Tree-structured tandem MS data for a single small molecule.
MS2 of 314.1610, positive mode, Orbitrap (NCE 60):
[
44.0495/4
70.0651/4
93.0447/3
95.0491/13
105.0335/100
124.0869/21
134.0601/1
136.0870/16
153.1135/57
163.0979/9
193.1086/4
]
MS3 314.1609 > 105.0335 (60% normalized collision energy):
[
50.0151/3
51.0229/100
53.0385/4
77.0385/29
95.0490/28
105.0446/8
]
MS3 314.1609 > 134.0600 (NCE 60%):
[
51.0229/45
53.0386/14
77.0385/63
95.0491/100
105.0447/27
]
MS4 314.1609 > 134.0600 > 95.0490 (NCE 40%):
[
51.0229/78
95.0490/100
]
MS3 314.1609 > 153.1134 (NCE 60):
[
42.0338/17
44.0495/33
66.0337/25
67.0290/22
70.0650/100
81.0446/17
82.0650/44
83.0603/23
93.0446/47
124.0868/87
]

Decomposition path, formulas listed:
C16H20N5O2+ -(C9H15N5O)-> C7H5O+
C16H20N5O2+ -(C8H12N4O)-> C8H8NO+ -(C2HN)-> C6H7O+
C16H20N5O2+ -(C9H7NO2)-> C7H13N4+
ADDUCT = [M+H]+
FORMULA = C16H19N5O2
SMILES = CN(C)c1ccnc(CNC(=O)CNC(=O)c2ccccc2)n1
